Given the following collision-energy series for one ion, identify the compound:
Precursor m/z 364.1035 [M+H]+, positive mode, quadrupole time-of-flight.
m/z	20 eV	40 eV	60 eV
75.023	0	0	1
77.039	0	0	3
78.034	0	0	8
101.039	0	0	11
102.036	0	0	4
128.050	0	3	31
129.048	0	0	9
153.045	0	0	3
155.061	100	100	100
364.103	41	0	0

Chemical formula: C19H14FN5S. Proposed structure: Cn1c(SCc2cn3ccccc3c2C#N)nnc1-c1ccccc1F. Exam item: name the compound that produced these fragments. 2-({[5-(2-fluorophenyl)-4-methyl-4H-1,2,4-triazol-3-yl]sulfanyl}methyl)indolizine-1-carbonitrile.
